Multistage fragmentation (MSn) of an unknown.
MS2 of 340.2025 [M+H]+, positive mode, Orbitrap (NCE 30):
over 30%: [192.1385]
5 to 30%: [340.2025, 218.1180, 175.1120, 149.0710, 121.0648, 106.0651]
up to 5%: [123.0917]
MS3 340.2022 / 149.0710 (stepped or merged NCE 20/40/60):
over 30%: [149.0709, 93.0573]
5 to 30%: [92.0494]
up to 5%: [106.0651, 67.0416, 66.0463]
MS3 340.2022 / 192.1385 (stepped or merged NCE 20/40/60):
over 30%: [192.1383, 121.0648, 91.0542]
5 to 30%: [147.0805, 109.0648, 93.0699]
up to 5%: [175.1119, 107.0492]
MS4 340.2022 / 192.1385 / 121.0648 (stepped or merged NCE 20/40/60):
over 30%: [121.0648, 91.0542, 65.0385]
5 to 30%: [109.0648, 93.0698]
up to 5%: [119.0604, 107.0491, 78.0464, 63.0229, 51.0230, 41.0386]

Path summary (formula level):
C20H26N3O2+, minus C12H17NO gives C8H9N2O+
C20H26N3O2+, minus C8H8N2O gives C12H18NO+, minus C4H9N gives C8H9O+
Neutral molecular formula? C20H25N3O2. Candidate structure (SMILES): COc1ccccc1CC1CCCN1C(=O)NCCc1cccnc1.
